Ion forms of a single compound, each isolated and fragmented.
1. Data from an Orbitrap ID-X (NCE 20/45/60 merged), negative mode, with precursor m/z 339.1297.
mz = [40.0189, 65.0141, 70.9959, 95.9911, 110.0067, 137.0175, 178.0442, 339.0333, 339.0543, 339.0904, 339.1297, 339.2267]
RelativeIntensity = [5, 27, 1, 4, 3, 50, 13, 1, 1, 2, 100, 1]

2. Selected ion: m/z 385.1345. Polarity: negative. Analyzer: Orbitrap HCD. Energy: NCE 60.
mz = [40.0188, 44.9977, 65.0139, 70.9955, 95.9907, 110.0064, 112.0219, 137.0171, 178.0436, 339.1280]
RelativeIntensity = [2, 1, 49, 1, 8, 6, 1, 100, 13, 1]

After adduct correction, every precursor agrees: 340.1370 from 339.1297 as [M-H]-, 340.1363 from 385.1345 as [M+HCOO]-.
FORMULA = C18H20N4OS
FRAGMENTS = from the [M-H]- precursor, 178.0442 C8H8N3S-, 95.9911 C4H2NS-, 65.0141 C3HN2-, 40.0189 C2H2N-
SMILES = Cc1nc(C)c(-c2cc(C(=O)NCCCc3ccccc3)n[nH]2)s1
NAME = 3-(2,4-dimethylthiazol-5-yl)-N-(3-phenylpropyl)-1H-pyrazole-5-carboxamide
